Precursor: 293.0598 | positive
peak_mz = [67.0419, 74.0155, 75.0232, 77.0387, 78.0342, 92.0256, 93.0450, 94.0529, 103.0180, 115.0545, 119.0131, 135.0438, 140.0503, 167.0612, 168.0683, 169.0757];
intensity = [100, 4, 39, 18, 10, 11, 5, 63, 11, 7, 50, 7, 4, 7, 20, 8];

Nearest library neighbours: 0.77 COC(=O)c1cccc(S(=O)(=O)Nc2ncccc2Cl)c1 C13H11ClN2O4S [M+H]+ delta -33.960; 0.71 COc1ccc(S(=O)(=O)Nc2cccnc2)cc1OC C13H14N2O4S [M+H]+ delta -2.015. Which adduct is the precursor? [M+H]+. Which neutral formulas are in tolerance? C13H10ClFN4O (-0.7 ppm), C13H12N2O4S (+2.6 ppm), C19H7F3 (+8.7 ppm); 61 CHNOPSFCl formulas within 10 ppm. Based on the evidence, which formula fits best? C13H12N2O4S. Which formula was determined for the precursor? C13H13N2O4S+. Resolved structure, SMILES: COC(=O)c1cccc(S(=O)(=O)Nc2ccccn2)c1. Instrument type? Bruker timsTOF Pro 2. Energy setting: 60 eV. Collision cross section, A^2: 164.7.
